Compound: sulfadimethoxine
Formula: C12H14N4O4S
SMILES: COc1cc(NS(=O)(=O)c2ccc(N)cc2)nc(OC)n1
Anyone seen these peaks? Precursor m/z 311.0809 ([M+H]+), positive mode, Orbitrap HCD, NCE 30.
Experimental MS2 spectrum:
92.049 23
108.044 33
155.069 8
156.011 97
156.077 100
218.023 17
245.104 26
311.081 35
